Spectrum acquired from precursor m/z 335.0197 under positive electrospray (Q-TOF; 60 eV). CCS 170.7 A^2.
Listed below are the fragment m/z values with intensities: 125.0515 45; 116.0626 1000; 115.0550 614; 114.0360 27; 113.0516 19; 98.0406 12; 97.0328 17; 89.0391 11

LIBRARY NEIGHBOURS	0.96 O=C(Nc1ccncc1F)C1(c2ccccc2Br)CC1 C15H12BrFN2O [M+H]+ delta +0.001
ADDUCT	[M+H]+
FORMULA	C15H12BrFN2O
PRECURSOR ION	C15H13BrFN2O+
SMILES	O=C(Nc1ccncc1F)C1(c2cccc(Br)c2)CC1
